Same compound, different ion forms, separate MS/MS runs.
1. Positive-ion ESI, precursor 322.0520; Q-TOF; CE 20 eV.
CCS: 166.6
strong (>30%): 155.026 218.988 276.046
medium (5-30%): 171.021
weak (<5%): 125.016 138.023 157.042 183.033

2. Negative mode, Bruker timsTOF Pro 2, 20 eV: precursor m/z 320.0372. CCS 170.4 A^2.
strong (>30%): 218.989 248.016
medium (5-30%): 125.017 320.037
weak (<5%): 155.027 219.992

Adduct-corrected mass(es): 321.0447 from 322.0520 as [M+H]+, 321.0445 from 320.0372 as [M-H]-.
1. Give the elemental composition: C12H16ClNO5S
2. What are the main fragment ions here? from the [M-H]- precursor, 248.016 C9H11ClNO3S-; 218.989 C8H8ClO3S-; 155.027 C8H8ClO-; 125.017 C7H6Cl-
3. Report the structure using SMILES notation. OC(=O)C(C)N(C)S(=O)(=O)c1cc(Cl)c(OC)cc1C
